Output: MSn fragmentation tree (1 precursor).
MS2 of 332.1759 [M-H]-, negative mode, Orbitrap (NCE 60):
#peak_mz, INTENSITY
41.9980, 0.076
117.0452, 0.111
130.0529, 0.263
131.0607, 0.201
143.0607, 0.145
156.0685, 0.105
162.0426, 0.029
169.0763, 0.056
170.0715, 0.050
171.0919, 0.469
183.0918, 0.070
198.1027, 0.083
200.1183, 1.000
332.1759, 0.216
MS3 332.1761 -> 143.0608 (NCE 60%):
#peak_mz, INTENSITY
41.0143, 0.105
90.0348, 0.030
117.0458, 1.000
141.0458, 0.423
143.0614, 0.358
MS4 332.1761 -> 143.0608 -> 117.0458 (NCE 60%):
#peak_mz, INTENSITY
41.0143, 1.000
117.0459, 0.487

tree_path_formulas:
C21H22N3O- -(C12H15NO)-> C9H7N2- -(C2H2)-> C7H5N2-
1. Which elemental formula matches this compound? C21H23N3O
2. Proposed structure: Cc1ccc(C(=O)N2CCCC(c3nc4ccccc4[nH]3)C2)cc1C
3. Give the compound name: 2-[1-(3,4-dimethylbenzoyl)piperidin-3-yl]-1H-1,3-benzodiazole
